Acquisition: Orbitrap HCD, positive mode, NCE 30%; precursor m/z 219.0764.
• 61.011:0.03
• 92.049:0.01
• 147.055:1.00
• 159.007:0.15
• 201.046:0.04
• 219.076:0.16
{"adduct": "[M+H]+", "candidate_formulas": "C11H10N2O3 (-0.1 ppm), C9H12F2N2S (+0.9 ppm), C7H14F3O2P (+3.5 ppm), C6H11ClN6O (+3.8 ppm), C6H13F3N2OS (-4.3 ppm); 6 CHNOPSFCl formulas within 5 ppm", "formula": "C11H10N2O3", "smiles": "O=C(O)CCn1ncc(=O)c2ccccc21"}
